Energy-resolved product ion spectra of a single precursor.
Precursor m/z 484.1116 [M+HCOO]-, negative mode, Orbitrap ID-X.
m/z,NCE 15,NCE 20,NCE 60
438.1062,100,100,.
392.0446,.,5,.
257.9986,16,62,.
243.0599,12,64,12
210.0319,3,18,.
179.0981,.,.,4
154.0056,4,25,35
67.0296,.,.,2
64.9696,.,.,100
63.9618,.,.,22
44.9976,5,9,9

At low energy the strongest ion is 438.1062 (C20H22ClFN3O3S-), but at high energy 64.9696 (HO2S-) outgrows it.
Composition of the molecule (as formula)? C20H23ClFN3O3S. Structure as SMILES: O=C(NCCCS(=O)(=O)N1CCN(c2ccc(F)cc2)CC1)c1ccc(Cl)cc1.
